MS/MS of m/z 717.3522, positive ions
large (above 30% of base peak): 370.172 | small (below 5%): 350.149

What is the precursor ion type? [2M+Na]+
Mass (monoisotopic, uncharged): 347.1821
Assigned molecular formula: C16H24F3N3O2
Instrument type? Bruker timsTOF Pro 2
Collision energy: 40 eV
CCS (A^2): 247.2
